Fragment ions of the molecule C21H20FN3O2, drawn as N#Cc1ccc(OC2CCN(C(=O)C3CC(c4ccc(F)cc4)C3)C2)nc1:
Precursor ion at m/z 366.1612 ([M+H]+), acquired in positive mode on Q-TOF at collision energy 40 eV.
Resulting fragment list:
m/z 149.0764: 100 C10H10F+, 109.0451: 60 C7H6F+, 70.0656: 31 C4H8N+, 121.0410: 12, 129.0703: 12 C10H9+, 124.0759: 12 C7H10NO+, 134.0528: 9 C9H7F+, 147.0608: 9 C10H8F+, 246.1295: 8 C15H17FNO+, 96.0449: 4 C5H6NO+, 161.0715: 4 C9H9N2O+, 103.0293: 3 C6H3N2+
